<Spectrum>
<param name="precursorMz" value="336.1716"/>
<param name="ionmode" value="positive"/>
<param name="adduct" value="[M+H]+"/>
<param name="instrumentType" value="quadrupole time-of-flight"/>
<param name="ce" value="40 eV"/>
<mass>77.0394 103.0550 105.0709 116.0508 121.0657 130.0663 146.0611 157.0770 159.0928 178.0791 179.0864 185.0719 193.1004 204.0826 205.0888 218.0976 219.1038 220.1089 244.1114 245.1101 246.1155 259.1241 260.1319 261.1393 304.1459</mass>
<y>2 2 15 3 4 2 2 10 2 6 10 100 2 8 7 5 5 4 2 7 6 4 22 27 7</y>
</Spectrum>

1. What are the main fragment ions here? 205.0888 C15H11N+; 204.0826 C15H10N+; 185.0719 C11H9N2O+; 157.0770 C10H9N2+; 105.0709 C8H9+
2. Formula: C20H21N3O2
3. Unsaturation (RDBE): 12
4. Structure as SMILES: COCc1cccc(CNC(=O)c2ccc(-n3nccc3C)cc2)c1
5. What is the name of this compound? N-{[3-(methoxymethyl)phenyl]methyl}-4-(5-methyl-1H-pyrazol-1-yl)benzamide
